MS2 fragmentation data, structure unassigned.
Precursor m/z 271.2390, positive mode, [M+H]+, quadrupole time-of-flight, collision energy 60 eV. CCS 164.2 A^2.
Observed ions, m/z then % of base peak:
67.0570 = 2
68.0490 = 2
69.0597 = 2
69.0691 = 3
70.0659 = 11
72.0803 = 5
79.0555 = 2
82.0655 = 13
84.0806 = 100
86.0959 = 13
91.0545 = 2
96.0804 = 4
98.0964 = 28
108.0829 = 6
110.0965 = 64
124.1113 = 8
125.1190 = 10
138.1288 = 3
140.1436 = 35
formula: C15H30N2O2
rdbe: 2
smiles: CC(C)CN1CCC(NCC2(O)CCOCC2)CC1
name: 4-({[1-(2-methylpropyl)piperidin-4-yl]amino}methyl)oxan-4-ol
